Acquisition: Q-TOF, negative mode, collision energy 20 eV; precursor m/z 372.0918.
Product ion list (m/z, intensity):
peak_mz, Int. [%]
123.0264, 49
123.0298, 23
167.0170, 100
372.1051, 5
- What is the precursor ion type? [M-H]-
- Molecular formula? C19H19NO5S
- Inferred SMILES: CC(OC(=O)c1cc2c(s1)CCC2)C(=O)Nc1ccc2c(c1)OCCO2
- Library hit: 1-[(2,3-dihydro-1,4-benzodioxin-6-yl)carbamoyl]ethyl 4H,5H,6H-cyclopenta[b]thiophene-2-carboxylate
